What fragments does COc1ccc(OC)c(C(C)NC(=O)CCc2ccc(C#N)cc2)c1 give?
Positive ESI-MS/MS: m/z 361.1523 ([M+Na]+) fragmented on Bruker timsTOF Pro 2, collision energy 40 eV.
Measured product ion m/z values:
(106.0642, 0.064)
(117.0664, 0.049)
(131.0466, 0.045) C7H8NaO+
(131.0503, 0.085) C9H7O+
(132.0560, 0.056)
(162.0571, 0.220) C9H8NO2+
(171.0920, 0.053) C11H11N2+
(186.0877, 0.055)
(190.0503, 1.000) C10H8NO3+
(201.1032, 0.038) C12H13N2O+
(237.1048, 0.070)
